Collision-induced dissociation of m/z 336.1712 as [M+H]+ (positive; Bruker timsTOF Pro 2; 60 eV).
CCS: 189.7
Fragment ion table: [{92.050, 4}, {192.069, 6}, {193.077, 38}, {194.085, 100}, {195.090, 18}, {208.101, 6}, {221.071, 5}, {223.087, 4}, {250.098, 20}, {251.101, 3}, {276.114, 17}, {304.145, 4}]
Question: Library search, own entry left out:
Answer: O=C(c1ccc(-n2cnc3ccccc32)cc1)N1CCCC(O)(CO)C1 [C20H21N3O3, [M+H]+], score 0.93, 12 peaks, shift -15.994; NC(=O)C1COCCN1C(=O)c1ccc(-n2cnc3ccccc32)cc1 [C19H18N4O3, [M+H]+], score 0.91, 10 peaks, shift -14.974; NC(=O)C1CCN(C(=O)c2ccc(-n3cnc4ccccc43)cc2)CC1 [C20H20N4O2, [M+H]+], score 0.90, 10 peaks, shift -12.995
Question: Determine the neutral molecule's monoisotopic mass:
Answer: 335.1634
Question: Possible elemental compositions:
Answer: C20H21N3O2 (+1.6 ppm), C10H22FN9OS (-3.8 ppm), C12H26ClN7S (-5.9 ppm), C16H27ClFNO3 (-7.2 ppm), C15H19F2N7 (-9.2 ppm); 36 CHNOPSFCl formulas within 10 ppm
Question: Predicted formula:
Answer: C20H21N3O2
Question: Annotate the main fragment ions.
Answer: 276.114 C17H14N3O+; 250.098 C15H12N3O+; 194.085 C13H10N2+; 193.077 C13H9N2+; 192.069 C13H8N2+
Question: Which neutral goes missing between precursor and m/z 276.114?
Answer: C3H8O
Question: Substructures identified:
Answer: amide; methoxy; benzene ring; piperidine; imidazole
Question: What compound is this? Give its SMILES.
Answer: c1(-n2cnc3ccccc32)ccc(C(=O)N2CCCC(OC)C2)cc1
